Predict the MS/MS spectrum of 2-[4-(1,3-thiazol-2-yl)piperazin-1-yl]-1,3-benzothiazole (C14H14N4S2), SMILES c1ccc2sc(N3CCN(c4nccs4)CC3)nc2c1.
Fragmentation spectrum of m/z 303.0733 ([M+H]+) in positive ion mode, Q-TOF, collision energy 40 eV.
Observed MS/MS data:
S [over 30%] at m/z 127.0331 [C5H7N2S+] / 150.0378 / 177.0489 [C9H9N2S+].
M [5 to 30%] at m/z 100.0225 / 109.0112 / 125.0175 [C5H5N2S+] / 136.0221 [C7H6NS+] / 153.0486 [C7H9N2S+] / 203.0652 [C11H11N2S+].
W [up to 5%] at m/z 124.0214 [C6H6NS+] / 144.0691 / 149.0163 [C7H5N2S+] / 151.0349 / 163.0320 [C8H7N2S+] / 174.0361 [C10H8NS+] / 175.0348 / 188.0410 [C10H8N2S+].
